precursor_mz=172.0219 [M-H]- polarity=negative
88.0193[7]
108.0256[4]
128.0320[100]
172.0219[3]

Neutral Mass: 173.0288
Candidate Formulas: C7H5F2NO2 (+2.0 ppm), C10H7NS (-4.3 ppm), C4H6F3NO3 (-4.6 ppm)
Formula: C7H5F2NO2
Fragments: 128.0320 C6H4F2N-, 108.0256 C6H3FN-, 88.0193 C6H2N-
Name: 6-(DIFLUOROMETHYL)NICOTINIC ACID
Smiles: O=C(O)c1ccc(C(F)F)nc1
Instrument: Orbitrap ID-X
Collision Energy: NCE 30%
